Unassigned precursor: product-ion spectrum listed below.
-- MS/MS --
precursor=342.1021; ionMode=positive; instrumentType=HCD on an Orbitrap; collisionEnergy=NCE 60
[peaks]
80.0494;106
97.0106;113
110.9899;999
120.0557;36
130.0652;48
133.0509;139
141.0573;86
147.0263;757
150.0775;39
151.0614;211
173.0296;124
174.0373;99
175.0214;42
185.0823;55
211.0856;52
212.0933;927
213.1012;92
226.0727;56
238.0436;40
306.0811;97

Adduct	[M+H]+
Neutral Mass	341.0946
Precursor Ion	C16H16N5O2S+
Fragments	212.0933 C11H10N5+, 173.0296 C10H7NS+, 147.0263 C9H7S+, 133.0509 C6H5N4+, 80.0494 C5H6N+
Formula	C16H15N5O2S
Groups	alcohol, furan, thiophene, imidazole, pyrimidine
Smiles	Cn1cnc2c(NCC(O)c3ccc(-c4cccs4)o3)ncnc21
